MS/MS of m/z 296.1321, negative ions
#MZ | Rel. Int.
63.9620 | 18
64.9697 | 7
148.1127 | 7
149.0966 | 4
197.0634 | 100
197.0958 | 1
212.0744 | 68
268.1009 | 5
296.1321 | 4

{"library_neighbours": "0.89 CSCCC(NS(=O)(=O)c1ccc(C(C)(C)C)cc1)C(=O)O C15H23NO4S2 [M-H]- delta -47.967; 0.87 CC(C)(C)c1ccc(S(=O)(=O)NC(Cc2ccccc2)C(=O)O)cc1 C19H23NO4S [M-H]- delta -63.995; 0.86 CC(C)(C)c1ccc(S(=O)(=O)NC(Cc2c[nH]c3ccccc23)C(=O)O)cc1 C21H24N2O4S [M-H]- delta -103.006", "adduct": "[M-H]-", "formula": "C15H23NO3S", "rdbe": "5", "smiles": "CC(C)(C)c1ccc(S(=O)(=O)NCC2(O)CCC2)cc1", "instrument": "Orbitrap ID-X", "collision_energy": "NCE 45%"}
